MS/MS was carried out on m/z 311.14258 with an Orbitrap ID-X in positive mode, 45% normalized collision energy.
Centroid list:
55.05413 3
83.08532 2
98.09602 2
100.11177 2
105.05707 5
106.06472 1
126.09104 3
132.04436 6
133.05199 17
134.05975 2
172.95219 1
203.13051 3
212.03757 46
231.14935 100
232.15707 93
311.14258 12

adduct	[M+H]+
formula	C15H22N2O3S
smiles	CN(c1ccc(C(=O)N2CCCCCC2)cc1)S(C)(=O)=O
